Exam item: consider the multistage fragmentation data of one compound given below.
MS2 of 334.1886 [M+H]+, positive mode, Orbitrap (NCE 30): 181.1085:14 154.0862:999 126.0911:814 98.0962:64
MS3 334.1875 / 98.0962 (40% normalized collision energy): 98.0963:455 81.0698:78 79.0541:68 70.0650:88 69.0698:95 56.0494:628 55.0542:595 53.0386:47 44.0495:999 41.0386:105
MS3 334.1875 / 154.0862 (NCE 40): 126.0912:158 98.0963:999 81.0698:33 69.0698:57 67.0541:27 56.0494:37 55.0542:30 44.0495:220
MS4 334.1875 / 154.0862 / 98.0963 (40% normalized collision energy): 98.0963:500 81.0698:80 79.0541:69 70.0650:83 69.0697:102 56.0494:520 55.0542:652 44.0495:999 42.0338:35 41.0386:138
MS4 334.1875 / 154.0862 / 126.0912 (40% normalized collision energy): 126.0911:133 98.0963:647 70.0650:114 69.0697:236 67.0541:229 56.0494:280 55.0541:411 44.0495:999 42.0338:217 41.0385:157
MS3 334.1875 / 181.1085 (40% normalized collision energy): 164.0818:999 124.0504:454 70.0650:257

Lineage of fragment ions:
C16H24N5O3+, minus C10H12N4O3 gives C6H12N+
C16H24N5O3+, minus C8H12N4O gives C8H12NO2+, minus C2O2 gives C6H12N+
C16H24N5O3+, minus C8H12N4O gives C8H12NO2+, minus CO gives C7H12NO+
C16H24N5O3+, minus C8H11NO2 gives C8H13N4O+
Q: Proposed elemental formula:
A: C16H23N5O3
Q: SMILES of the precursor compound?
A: O=C(CN1CCCCCC1=O)NC1CCN(c2ncc[nH]c2=O)C1
